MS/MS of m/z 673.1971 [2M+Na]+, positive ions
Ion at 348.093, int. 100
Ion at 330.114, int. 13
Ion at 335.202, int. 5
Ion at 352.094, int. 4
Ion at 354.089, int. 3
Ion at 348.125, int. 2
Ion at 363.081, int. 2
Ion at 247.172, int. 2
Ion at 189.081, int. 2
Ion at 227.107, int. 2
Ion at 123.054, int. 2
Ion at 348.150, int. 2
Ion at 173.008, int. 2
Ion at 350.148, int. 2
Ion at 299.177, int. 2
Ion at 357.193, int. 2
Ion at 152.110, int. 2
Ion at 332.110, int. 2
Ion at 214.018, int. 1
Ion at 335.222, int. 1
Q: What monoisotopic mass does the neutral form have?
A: 325.1038
Q: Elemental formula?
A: C15H14F3N3O2
Q: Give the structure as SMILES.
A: Cc1ccc(=O)n(CC(=O)N(CC(F)(F)F)c2ccccc2)n1
Q: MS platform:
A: Bruker timsTOF Pro 2
Q: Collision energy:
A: 20/40/60 eV combined
Q: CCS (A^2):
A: 242.8
